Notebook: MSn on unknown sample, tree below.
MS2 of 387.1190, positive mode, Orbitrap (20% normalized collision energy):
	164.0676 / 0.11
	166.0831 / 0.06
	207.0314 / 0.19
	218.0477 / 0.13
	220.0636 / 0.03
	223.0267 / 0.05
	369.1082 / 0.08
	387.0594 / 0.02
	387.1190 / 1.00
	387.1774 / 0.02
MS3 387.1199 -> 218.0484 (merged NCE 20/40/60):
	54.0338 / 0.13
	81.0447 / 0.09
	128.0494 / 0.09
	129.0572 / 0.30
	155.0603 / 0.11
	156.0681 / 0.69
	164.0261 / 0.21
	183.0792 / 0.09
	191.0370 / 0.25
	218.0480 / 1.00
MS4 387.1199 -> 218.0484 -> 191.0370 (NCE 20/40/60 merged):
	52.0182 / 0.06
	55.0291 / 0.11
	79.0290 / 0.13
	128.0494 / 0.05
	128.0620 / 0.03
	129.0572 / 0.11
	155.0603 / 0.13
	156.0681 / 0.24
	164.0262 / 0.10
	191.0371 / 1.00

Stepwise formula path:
C17H19ClF3N4O+ -(C6H10F3NO)-> C11H9ClN3+ -(CHN)-> C10H8ClN2+
Adduct	[M+H]+
Formula	C17H18ClF3N4O
Smiles	O=C(NCC1CCN(CC(F)(F)F)C1)c1cc(-c2ccccc2Cl)n[nH]1
